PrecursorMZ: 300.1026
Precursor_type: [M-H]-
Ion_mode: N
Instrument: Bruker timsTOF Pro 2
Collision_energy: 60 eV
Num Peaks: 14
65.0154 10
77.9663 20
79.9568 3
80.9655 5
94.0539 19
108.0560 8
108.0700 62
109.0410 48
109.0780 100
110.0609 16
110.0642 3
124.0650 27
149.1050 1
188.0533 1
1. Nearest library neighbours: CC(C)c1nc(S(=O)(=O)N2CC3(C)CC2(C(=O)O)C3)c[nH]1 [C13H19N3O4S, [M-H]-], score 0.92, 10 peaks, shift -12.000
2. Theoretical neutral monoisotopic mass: 301.1096
3. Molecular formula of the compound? C12H19N3O4S
4. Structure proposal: CC(C)c1nc(S(=O)(=O)N2CCCC(C(=O)O)C2)c[nH]1
